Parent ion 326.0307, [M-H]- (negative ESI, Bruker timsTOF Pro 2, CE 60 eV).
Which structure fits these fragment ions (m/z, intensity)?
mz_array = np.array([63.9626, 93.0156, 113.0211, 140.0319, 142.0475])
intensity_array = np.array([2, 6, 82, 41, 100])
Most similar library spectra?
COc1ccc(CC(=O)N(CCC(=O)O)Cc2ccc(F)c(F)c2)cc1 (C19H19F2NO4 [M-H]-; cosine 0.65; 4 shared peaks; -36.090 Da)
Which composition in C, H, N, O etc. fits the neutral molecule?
C14H11F2NO4S
Which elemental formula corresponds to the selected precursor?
C14H10F2NO4S-
Determine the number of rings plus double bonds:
9
Deduced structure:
CN(c1ccc(F)c(F)c1)S(=O)(=O)c1cccc(C(=O)O)c1
